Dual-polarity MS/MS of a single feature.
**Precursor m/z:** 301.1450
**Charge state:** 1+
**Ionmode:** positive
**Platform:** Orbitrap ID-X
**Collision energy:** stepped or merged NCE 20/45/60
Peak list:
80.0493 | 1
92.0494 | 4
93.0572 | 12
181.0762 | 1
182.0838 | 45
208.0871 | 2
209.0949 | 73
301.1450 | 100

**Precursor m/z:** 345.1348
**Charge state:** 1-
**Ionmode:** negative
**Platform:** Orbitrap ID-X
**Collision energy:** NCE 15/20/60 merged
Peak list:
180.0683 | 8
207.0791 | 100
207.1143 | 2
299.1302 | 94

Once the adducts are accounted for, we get 300.1377 from 301.1450 as [M+H]+, 300.1366 from 345.1348 as [M+HCOO]-.
FORMULA	C19H16N4
FRAGMENTS	from the [M+HCOO]- precursor, 207.0791 C13H9N3-
SMILES	c1cncc(CNc2cccc(-c3nc4ccccc4[nH]3)c2)c1
